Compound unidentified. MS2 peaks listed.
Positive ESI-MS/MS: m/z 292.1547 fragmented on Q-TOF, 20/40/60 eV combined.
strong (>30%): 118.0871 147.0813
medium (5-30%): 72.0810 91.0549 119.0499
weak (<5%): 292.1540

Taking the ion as [M+H]+, the neutral mass is 292.1547 - 1.0073 = 291.1474 Da.
Candidates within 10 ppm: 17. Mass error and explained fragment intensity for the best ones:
C16H21NO4 +1.3 ppm, 100%
C9H18FN7O3 +6.6 ppm, 92%
C14H18FN5O -7.3 ppm, 72%
C16H21NO4 is favoured by the fragmentation data (+1.3 ppm; RDBE 7).
Breaking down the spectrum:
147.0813 C10H11O+, loss of C6H11NO3
119.0499 C8H7O+, loss of C8H15NO3
118.0871 C5H12NO2+, loss of C11H10O2
91.0549 C7H7+, loss of C9H15NO4; benzyl/tropylium
72.0810 C4H10N+, loss of C12H12O4
Bond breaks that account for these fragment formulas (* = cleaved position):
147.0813 *Cc1ccc2c(c1)CCCO2
118.0871 *N(CC)C(C)C(=O)O
72.0810 *C(C)N(*)CC
The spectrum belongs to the C16H21NO4 compound CCN(C(=O)Cc1ccc2c(c1)CCCO2)C(C)C(=O)O.
